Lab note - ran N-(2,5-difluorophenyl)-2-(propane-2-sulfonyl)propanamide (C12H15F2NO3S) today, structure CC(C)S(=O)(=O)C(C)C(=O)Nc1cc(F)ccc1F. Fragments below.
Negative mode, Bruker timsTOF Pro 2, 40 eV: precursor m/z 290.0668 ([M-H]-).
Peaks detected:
strong (>30%): 93.0022 [C2H5O2S-] 63.9638 [O2S-]
medium (5-30%): 128.0316 [C6H4F2N-]
weak (<5%): 107.0164 [C3H7O2S-]
Collision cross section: 159.3
